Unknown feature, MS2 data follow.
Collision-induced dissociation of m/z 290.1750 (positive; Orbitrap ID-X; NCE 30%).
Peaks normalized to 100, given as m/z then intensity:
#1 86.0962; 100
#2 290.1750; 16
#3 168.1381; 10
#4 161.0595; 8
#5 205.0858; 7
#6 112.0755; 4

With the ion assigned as [M+H]+, the free molecule has mass 290.1750 - 1.0073 = 289.1677.
5 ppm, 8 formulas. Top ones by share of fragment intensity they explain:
C17H23NO3 -0.2 ppm, 100%
C7H21F2N7O3 +1.1 ppm, 89%
C10H23N7OS -2.6 ppm, 88%
C12H24ClN5O +2.7 ppm, 88%
A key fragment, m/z 168.1381, matches C10H18NO+ derived from C17H23NO3 and has no counterpart in C7H21F2N7O3.
Fragment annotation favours C17H23NO3, with a -0.2 ppm error and RDBE of 7.
The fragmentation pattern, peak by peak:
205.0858 C12H13O3+, loss of piperidine (C5H11N)
168.1381 C10H18NO+, loss of C7H6O2
161.0595 C10H9O2+, loss of C7H15NO
112.0755 C6H10NO+, loss of C11H14O2
86.0962 C5H12N+, loss of C12H12O3
The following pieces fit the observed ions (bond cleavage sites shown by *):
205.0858 *C(=O)CCCCc1ccc2c(c1)OCO2
168.1381 *CCCCC(=O)N1CCCCC1
161.0595 *CCCc1ccc2c(c1)OCO2
112.0755 *C(=O)N1CCCCC1
Compound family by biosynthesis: Alkaloids / Lysine alkaloids
The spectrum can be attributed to Tetrahydropiperine, C17H23NO3, O=C(CCCCc1ccc2c(c1)OCO2)N1CCCCC1.
